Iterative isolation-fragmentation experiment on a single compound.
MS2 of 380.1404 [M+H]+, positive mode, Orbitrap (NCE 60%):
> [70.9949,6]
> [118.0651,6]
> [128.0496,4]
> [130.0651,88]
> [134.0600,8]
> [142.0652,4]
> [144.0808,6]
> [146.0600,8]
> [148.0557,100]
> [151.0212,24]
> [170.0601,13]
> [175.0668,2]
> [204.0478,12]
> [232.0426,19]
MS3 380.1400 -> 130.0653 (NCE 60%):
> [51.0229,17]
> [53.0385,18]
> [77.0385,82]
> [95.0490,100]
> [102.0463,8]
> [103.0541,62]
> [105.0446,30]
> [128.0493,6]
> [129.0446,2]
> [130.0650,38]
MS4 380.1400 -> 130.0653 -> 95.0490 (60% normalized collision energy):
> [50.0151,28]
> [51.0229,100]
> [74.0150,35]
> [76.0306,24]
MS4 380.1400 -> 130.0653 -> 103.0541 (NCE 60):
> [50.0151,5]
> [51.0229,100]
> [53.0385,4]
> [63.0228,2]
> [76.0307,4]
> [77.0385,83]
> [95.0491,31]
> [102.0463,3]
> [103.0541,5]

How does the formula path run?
C21H19FN3O3+ -(C12H11FN2O3)-> C9H8N+ -(CHN)-> C8H7+
FORMULA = C21H18FN3O3
SMILES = O=C(Cn1ccc2ccc(F)cc21)NC(Cc1c[nH]c2ccccc12)C(=O)O
